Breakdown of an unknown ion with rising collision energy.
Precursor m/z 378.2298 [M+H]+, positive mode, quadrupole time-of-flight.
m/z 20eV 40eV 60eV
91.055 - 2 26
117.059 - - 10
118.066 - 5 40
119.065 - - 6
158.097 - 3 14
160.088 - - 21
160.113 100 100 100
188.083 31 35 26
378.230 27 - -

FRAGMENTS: 188.083 C10H10N3O+; 160.113 C11H14N+; 160.088 C9H10N3+; 158.097 C11H12N+; 118.066 C8H8N+; 91.055 C7H7+
FORMULA: C22H27N5O
SMILES: Cc1nc2c(cc1C(=O)N(C)Cc1ccccc1N1CCCC1)c(C)nn2C
